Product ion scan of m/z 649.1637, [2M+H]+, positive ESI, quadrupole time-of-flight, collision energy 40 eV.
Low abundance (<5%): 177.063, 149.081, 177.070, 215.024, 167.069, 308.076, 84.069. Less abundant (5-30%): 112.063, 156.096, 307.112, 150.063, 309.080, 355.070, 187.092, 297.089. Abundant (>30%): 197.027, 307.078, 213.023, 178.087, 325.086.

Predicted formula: C14H16N2O5S
Which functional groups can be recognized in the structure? carboxylic acid; sulfonamide; benzene ring
Any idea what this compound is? 5-[(5-ethyl-1,2-oxazol-4-yl)sulfamoyl]-2,3-dimethylbenzoic acid
Annotation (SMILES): CCc1oncc1NS(=O)(=O)c1cc(C)c(C)c(C(=O)O)c1
